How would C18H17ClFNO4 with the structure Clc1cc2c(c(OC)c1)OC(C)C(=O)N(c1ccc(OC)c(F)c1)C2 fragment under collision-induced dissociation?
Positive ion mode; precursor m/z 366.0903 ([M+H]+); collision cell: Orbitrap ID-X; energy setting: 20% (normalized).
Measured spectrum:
mz[154.0662] = 0.439; mz[168.0819] = 0.060; mz[171.0208] = 0.338; mz[180.0820] = 0.037; mz[185.0364] = 0.201; mz[196.0768] = 0.557; mz[208.0769] = 0.023; mz[213.0314] = 0.032; mz[366.0898] = 1.000
